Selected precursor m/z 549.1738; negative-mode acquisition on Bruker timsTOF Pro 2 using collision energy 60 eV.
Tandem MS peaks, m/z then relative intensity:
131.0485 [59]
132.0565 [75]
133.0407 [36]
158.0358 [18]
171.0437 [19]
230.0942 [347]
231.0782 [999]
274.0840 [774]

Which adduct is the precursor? [2M-H]-. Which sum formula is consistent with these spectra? C13H13N3O4. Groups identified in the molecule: amide; benzene ring. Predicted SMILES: C1CCC(C(=O)Nc2cccc(-c3noc(=O)[nH]3)c2)O1.
